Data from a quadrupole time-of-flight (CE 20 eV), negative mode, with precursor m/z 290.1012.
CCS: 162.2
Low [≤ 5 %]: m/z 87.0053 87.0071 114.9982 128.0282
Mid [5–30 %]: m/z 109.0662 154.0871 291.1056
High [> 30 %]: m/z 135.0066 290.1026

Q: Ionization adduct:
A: [M-H]-
Q: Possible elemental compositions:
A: C13H16F3NO3 (+0.9 ppm), C6H13F4N7O2 (+6.2 ppm), C11H13F4N5 (-7.7 ppm), C13H22ClNO2S (+8.6 ppm), C11H15F6NO (+9.3 ppm); 31 CHNOPSFCl formulas within 10 ppm
Q: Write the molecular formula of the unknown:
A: C13H16F3NO3
Q: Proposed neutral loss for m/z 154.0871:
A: C5H3F3O
Q: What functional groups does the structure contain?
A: amide; alcohol; furan; trifluoromethyl
Q: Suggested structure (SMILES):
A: O=C(NCC1CCCCC1O)c1ccoc1C(F)(F)F
